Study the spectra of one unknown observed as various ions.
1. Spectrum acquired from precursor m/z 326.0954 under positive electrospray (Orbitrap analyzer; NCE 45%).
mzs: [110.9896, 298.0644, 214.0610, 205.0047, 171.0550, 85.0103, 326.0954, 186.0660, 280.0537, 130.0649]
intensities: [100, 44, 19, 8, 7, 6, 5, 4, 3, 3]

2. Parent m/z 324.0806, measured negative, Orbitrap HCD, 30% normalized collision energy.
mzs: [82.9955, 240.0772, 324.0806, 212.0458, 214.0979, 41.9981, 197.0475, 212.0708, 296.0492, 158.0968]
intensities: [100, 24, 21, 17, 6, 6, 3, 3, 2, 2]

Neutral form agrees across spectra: 325.0881 from 326.0954 as [M+H]+, 325.0879 from 324.0806 as [M-H]-.
Formula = C17H15N3O2S
Fragments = from the [M-H]- precursor, 240.0772 C13H10N3O2-; 214.0979 C12H12N3O-; 212.0458 C11H6N3O2-; 82.9955 C4H3S-; 41.9981 CNO-
Smiles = CCOc1ccc(-c2cccc(NC(=O)c3cccs3)c2)nn1
Name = N-[3-(6-ethoxypyridazin-3-yl)phenyl]thiophene-2-carboxamide
